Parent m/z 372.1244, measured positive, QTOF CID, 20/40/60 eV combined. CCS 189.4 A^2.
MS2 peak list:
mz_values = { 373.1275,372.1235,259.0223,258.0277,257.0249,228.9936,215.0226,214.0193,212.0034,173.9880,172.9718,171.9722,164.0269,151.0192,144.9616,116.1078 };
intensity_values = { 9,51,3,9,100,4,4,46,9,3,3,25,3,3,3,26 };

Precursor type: [M+H]+. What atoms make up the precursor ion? C17H24Cl2N3O2+. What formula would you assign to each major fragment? 257.0249 C11H11Cl2N2O+; 228.9936 C9H7Cl2N2O+; 214.0193 C10H10Cl2N+; 212.0034 C10H8Cl2N+; 171.9722 C7H4Cl2N+; 144.9616 C6H3Cl2+; 116.1078 C6H14NO+. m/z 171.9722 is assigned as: C7H4Cl2N+. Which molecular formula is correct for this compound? C17H23Cl2N3O2. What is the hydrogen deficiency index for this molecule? 7. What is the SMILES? CC(C)(O)C1CN(C(=O)NC2CCN(c3ccc(Cl)cc3Cl)C2)C1. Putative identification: N-[1-(2,4-dichlorophenyl)pyrrolidin-3-yl]-3-(2-hydroxypropan-2-yl)azetidine-1-carboxamide.
